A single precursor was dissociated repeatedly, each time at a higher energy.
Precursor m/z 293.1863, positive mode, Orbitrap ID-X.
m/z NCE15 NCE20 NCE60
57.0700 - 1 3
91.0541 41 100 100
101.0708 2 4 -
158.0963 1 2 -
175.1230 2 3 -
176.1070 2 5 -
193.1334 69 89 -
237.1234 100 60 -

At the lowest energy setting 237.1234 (C12H17N2O3+) is the base peak; at the highest, 91.0541 (C7H7+) is.
1. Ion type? [M+H]+
2. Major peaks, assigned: 237.1234 C12H17N2O3+; 193.1334 C11H17N2O+; 91.0541 C7H7+
3. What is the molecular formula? C16H24N2O3
4. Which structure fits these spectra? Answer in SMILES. CC(C)(C)OC(=O)N1CC(O)C(NCc2ccccc2)C1
